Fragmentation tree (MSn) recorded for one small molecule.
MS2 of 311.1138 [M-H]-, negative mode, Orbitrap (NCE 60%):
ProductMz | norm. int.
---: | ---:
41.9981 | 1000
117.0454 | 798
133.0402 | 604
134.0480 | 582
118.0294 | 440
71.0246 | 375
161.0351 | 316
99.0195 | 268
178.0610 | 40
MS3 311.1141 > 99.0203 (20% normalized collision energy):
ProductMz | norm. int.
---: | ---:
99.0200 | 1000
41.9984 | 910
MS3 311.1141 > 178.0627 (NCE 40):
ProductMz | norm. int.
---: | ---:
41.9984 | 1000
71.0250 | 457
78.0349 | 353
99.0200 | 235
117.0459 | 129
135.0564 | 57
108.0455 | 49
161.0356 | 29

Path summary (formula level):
C16H15N4O3- -(C13H12N2O)-> C3H3N2O2-
C16H15N4O3- -(C8H7NO)-> C8H8N3O2-
1. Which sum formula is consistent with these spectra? C16H16N4O3
2. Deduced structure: COc1ccc(C=NNC(=O)CNC(=O)c2ccncc2)cc1
3. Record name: N-{2-[2-(4-methoxybenzylidene)hydrazino]-2-oxoethyl}isonicotinamide
